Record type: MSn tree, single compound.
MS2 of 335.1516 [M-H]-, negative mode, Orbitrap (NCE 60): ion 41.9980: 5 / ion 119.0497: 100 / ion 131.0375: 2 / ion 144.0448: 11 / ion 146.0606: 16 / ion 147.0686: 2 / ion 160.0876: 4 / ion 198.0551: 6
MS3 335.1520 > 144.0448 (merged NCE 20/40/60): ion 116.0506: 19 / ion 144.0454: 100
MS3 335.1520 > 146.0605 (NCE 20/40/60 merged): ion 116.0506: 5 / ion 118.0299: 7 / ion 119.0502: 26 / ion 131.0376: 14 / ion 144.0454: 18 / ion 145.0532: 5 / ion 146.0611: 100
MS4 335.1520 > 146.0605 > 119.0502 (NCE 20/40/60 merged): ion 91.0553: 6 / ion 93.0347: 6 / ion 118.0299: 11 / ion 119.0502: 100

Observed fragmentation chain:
C19H19N4O2- -(C10H13N3O)-> C9H6NO-
C19H19N4O2- -(C10H11N3O)-> C9H8NO- -(CHN)-> C8H7O-
Formula: C19H20N4O2
Smiles: CC(C)n1ncc2cc(C(=O)N3CCc4ccc(O)cc4C3)cnc21
